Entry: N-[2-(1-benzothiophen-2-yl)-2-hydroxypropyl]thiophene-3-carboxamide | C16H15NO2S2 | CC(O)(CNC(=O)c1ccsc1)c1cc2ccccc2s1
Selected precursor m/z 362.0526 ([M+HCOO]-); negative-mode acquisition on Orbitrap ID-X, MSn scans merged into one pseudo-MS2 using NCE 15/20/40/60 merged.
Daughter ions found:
m/z 41.9984 (118) "CNO-"
m/z 44.9977 (175)
m/z 56.9803 (290)
m/z 58.9959 (119)
m/z 70.0297 (166) "C3H4NO-"
m/z 82.9961 (633) "C4H3S-"
m/z 98.0247 (272) "C4H4NO2-"
m/z 110.0071 (88) "C5H4NS-"
m/z 133.0116 (576) "C8H5S-"
m/z 139.0097 (142) "C6H5NOS-"
m/z 140.0175 (609) "C6H6NOS-"
m/z 182.0277 (999) "C8H8NO2S-"
m/z 316.0461 (390) "C16H14NO2S2-"
